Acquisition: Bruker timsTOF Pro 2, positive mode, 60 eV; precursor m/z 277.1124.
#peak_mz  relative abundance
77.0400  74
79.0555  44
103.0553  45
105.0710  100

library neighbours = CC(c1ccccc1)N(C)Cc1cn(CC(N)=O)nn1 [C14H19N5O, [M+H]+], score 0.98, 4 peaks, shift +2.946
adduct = [M+H]+
candidate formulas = C13H16N4OS (+2.3 ppm), C7H18F2N4O3S (-6.0 ppm), C12H20O5S (+7.2 ppm); 25 CHNOPSFCl formulas within 10 ppm
formula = C13H16N4OS
smiles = Cc1cccc(CSc2nnc(C)n2CC(N)=O)c1
name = 2-(3-methyl-5-{[(3-methylphenyl)methyl]sulfanyl}-4H-1,2,4-triazol-4-yl)acetamide
